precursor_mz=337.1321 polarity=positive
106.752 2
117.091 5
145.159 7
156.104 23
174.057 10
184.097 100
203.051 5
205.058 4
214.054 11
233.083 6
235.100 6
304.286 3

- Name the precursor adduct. [M+H]+
- Molecular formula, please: C17H21ClN2O3
- Substructure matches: amide, lactam, methoxy, benzene ring, aryl chloride
- Structure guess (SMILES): COC1CCCCN(CC(=O)N2Cc3ccc(Cl)cc3C2)C1=O
- MS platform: Bruker timsTOF Pro 2
- Which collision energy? 20 eV
- Collision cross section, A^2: 260.6
